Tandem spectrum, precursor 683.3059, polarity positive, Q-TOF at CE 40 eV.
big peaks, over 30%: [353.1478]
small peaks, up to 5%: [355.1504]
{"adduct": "[2M+Na]+", "formula": "C18H22N2O4", "precursor_ion": "C36H44N4NaO8+"}
